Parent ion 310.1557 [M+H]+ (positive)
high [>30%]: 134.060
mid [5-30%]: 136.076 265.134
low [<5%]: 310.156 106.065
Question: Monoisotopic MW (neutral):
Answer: 309.1477
Question: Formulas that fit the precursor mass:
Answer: C10H21ClFN7O (+1.3 ppm), C15H20FN3O3 (-1.4 ppm), C18H19N3O2 (+2.3 ppm), C8H17F2N9O2 (+3.5 ppm), C8H20FN9OS (-3.7 ppm); 14 CHNOPSFCl formulas within 5 ppm
Question: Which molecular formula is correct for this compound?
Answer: C18H19N3O2
Question: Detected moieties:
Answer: amide, benzene ring, pyridine
Question: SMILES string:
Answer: C1c2ccccc2CN(C(=O)c2ccc(C)nc2C)C1C(N)=O
Question: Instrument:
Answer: Orbitrap ID-X
Question: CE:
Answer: NCE 30%
